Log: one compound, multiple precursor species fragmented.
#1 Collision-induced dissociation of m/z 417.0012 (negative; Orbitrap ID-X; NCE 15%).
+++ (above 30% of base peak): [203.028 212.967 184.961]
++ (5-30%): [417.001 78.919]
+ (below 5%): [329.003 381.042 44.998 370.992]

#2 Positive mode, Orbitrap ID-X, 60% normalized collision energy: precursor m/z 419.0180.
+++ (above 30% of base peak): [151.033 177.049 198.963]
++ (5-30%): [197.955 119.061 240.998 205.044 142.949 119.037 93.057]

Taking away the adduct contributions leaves 418.0085 from 417.0012 as [M-H]-; 418.0107 from 419.0180 as [M+H]+.
Formula: C17H15BrN4O2S
Fragments: from the [M-H]- precursor, 212.967 C7H6BrN2O-, 203.028 C10H7N2OS-, 78.919 Br-
Smiles: C(=O)(NN=Cc1cc(Br)ccc1O)C(C)Sc1nc2ccccc2[nH]1
Name: KH7
